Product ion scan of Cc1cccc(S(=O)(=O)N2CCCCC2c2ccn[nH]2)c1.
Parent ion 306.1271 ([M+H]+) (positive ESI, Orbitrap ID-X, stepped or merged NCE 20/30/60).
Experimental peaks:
65.0383:4[C5H5+] 67.0539:5[C5H7+] 70.0649:3[C4H8N+] 80.0491:7[C5H6N+] 81.0444:33[C4H5N2+] 91.0538:29[C7H7+] 99.0550:3 107.0601:8[C6H7N2+] 109.0645:18 119.0601:10[C7H7N2+] 123.0916:6[C7H11N2+] 134.0838:4[C8H10N2+] 135.0916:100[C8H11N2+] 155.0161:8[C7H7O2S+] 224.0742:5[C11H14NO2S+] 306.1272:57[C15H20N3O2S+]
